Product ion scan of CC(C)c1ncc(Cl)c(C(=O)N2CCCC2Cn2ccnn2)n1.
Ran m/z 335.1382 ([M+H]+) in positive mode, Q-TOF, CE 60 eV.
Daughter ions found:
strong (>30%): 85.980 112.990 [C4H2ClN2+]
medium (5-30%): 155.037 [C7H8ClN2+]
weak (<5%): 110.060 [C6H8NO+] 119.061 [C7H7N2+] 141.022 [C6H6ClN2+] 154.017 [C6H5ClN3+] 169.052 186.103 [C11H12N3+] 222.080 [C11H13ClN3+]
Collision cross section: 171.2
